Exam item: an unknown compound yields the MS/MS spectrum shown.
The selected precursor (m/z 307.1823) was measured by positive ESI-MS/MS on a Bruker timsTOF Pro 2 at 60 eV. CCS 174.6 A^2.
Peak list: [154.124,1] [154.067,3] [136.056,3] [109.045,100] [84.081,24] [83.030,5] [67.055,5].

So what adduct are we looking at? [M+H]+
Which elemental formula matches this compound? C17H23FN2O2
Top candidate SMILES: O=C(Cc1ccc(F)cc1)NC1CCCC1N1CCC(O)C1
